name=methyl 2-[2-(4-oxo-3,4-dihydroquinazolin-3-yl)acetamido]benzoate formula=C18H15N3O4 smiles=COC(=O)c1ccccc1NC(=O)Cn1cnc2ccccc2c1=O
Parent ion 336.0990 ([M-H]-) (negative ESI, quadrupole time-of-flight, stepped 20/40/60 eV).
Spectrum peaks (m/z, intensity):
mz,relative abundance
159.056,100
304.072,88
145.040,82
336.098,56
276.077,9
146.049,3
173.033,3
159.094,2
